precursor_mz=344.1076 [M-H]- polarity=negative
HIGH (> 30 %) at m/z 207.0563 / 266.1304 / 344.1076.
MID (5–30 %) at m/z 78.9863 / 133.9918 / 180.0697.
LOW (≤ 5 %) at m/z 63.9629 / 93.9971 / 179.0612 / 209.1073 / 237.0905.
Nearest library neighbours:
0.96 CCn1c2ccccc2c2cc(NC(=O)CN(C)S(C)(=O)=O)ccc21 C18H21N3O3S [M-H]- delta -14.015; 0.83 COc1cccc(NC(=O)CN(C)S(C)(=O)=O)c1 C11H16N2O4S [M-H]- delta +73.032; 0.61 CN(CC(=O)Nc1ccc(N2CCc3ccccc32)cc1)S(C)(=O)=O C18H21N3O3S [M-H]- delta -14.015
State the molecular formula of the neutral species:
C17H19N3O3S
Which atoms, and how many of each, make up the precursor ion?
C17H18N3O3S-
Deduced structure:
CCn1c2ccccc2c2cc(NC(=O)CNS(C)(=O)=O)ccc21
MS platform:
Bruker timsTOF Pro 2
CE:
20/40/60 eV combined
Collision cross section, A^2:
191.3
